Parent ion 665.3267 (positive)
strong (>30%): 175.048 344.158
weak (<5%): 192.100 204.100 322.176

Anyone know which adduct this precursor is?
[2M+Na]+
Molecule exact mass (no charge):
321.1689
Best-fit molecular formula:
C16H23N3O4
Annotate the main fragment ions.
344.158 C16H23N3NaO4+, 192.100 C9H15NNaO2+, 175.048 C7H8N2NaO2+
Structure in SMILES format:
Cc1cc(NC(=O)CCN2C(C(=O)O)CC3CCCCC32)no1
Instrument:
Bruker timsTOF Pro 2
Which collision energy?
40 eV
Collision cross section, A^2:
250.4
